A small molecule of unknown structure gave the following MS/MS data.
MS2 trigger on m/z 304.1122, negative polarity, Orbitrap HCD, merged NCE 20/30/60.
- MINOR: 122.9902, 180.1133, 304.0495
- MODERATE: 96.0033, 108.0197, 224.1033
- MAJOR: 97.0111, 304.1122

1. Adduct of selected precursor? [M-H]-
2. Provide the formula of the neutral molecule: C15H19N3O2S
3. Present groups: amide, thiophene, pyrazole
4. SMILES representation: O=C(Cc1cccs1)Nc1cnn(CC2CCOCC2)c1
